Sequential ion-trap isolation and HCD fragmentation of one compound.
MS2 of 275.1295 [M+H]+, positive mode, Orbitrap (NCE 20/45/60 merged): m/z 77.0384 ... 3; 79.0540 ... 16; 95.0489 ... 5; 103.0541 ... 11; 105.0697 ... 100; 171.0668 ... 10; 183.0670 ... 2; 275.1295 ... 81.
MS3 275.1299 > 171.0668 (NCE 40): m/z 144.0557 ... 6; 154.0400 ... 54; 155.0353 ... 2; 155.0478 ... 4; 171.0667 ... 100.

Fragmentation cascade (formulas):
C17H15N4+ -(C8H8)-> C9H7N4+
Based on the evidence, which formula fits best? C17H14N4. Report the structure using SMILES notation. N#Cc1ccc2ncnc(NCCc3ccccc3)c2c1. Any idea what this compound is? Senexin A.
